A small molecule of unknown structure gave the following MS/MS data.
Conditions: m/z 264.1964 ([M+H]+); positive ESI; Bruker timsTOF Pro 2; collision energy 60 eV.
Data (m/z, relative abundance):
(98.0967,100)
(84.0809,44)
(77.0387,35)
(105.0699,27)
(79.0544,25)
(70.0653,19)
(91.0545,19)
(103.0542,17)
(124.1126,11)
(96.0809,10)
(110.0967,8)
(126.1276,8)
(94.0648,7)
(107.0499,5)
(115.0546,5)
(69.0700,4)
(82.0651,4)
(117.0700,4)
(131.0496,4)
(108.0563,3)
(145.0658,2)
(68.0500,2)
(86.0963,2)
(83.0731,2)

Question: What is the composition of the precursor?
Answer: C16H26NO2+
Question: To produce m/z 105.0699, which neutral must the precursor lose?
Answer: C8H17NO2
Question: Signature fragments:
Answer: 84.0809 = tetrahydropyridinium (piperidine type); 77.0387 = phenyl
Question: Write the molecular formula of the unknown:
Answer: C16H25NO2
Question: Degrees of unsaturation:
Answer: 5
Question: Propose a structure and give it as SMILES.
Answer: Cc1cc(C)cc(OCC(O)CN2CCCCC2)c1
